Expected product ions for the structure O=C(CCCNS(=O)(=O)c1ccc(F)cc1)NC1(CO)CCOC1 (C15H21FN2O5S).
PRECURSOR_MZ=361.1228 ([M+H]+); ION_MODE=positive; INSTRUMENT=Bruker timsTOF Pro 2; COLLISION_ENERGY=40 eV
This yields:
medium [5–30 %]: [71.0490, 101.0603, 118.0867, 83.0491, 86.0598, 123.0357]
large [> 30 %]: [95.0295, 158.9917]
